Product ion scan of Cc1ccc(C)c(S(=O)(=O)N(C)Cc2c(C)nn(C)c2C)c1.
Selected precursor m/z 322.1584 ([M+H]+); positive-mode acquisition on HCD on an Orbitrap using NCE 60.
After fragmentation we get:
152.1179 85 C8H14N3+
133.0757 82 C8H9N2+
124.0991 505 C7H12N2+
123.0913 881 C7H11N2+
123.0803 224
109.0757 125 C6H9N2+
105.0695 814 C8H9+
103.0539 67 C8H7+
83.0726 362
82.0647 999
79.0538 110
68.0491 234
